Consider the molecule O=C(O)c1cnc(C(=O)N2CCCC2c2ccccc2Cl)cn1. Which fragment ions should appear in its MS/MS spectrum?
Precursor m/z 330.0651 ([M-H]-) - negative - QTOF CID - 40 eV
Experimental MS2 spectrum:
s (30-100%): 133.0280 | m (5-30%): 65.0150 79.0285 [C4H3N2-] 106.0180 146.0357 [C7H4N3O-] 151.0320 [C9H8Cl-] 172.0609
CCS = 185.1
